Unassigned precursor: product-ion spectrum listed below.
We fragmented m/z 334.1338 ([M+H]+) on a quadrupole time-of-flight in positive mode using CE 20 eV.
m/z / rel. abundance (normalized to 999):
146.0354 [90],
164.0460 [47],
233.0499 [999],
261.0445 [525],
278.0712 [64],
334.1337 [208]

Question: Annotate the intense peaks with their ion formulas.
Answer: 278.0712 C11H12N5O2S+; 261.0445 C11H9N4O2S+; 233.0499 C10H9N4OS+; 146.0354 C7H4N3O+
Question: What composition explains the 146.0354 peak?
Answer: C7H4N3O+
Question: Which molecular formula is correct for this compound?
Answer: C15H19N5O2S
Question: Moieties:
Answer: amide; thioether; imidazole; pyrimidine
Question: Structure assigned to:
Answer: N-tert-butyl-3-{imidazo[1,2-a]pyrimidine-2-carbonyl}-1,3-thiazolidine-4-carboxamide
Question: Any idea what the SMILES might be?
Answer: CC(C)(C)NC(=O)C1CSCN1C(=O)c1cn2cccnc2n1
